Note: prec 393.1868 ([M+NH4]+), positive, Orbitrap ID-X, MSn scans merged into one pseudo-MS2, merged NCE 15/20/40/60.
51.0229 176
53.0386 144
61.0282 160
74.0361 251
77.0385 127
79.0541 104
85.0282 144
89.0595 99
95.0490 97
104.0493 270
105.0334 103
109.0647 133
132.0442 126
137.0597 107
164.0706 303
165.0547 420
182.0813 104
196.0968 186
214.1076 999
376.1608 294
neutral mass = 375.1529
candidate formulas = C16H25NO9 (+0.1 ppm), C19H28Cl2FNO (-0.6 ppm), C13H25F3N3O4P (-1.3 ppm), C20H23ClFN3O (+4.3 ppm), C15H28F3NO2S2 (+4.3 ppm); 41 CHNOPSFCl formulas within 5 ppm
formula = C16H25NO9
fragments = 376.1608 C16H26NO9+, 214.1076 C10H16NO4+, 196.0968 C10H14NO3+, 165.0547 C9H9O3+, 164.0706 C9H10NO2+, 104.0493 C7H6N+, 74.0361 C3H6O2+, 51.0229 C4H3+
np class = Amino acids and Peptides; Amino acid glycosides
name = Simmondsin
smiles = COC1CC(OC2OC(CO)C(O)C(O)C2O)C(=CC#N)C(O)C1OC
reported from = Simmondsia chinensis
